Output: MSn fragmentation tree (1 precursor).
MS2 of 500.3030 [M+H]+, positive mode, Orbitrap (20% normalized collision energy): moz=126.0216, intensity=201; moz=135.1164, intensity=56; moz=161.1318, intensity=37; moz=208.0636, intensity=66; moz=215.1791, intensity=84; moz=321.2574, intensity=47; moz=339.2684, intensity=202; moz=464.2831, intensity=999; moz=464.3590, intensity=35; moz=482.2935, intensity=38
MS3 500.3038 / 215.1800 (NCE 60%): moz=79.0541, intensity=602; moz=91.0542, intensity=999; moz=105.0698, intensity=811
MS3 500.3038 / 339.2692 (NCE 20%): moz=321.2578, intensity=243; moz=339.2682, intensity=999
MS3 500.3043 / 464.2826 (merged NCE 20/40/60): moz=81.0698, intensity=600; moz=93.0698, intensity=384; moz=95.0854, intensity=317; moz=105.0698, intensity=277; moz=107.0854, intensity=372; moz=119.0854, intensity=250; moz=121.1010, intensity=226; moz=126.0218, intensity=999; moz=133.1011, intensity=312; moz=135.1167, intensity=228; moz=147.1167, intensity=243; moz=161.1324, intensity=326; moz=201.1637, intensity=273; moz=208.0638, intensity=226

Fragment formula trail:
C26H46NO6S+, minus C10H23NO6S gives C16H23+
C26H46NO6S+, minus C2H11NO5S gives C24H35O+
C26H46NO6S+, minus H4O2 gives C26H42NO4S+
1. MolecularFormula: C26H45NO6S
2. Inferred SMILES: CC(CCC(=O)NCCS(=O)(=O)O)C1CCC2C3CCC4CC(O)CCC4(C)C3CC(O)C12C
3. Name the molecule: Taurodeoxycholic acid
